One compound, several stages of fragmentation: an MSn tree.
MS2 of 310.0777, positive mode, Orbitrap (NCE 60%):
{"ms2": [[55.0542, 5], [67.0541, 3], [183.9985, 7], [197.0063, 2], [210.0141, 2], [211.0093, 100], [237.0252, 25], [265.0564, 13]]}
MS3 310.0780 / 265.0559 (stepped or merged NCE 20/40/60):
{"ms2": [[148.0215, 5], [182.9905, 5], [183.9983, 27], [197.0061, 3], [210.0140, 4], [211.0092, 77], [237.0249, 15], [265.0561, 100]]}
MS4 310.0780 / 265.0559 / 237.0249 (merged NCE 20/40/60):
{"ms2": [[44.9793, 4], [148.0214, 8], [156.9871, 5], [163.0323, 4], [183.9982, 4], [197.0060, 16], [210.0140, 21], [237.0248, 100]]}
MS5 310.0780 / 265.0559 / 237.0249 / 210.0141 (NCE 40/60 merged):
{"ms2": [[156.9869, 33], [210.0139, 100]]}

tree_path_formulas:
C14H17ClN3OS+, minus CH3NO gives C13H14ClN2S+, minus C2H4 gives C11H10ClN2S+, minus CHN gives C10H9ClNS+
ADDUCT	[M+H]+
FORMULA	C14H16ClN3OS
SMILES	Cc1cc(Cl)cc2sc(N3CCC(C(N)=O)CC3)nc12
NAME	1-(6-Chloro-4-methyl-1,3-benzothiazol-2-yl)piperidine-4-carboxamide
